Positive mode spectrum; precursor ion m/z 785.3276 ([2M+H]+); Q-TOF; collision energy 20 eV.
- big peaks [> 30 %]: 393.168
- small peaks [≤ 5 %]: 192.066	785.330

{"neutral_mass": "392.1597", "formula": "C20H20N6O3", "smiles": "C(=O)(c1ccco1)N1CCCC1C(=O)Nc1cccc(-c2nnnn2C2CC2)c1"}
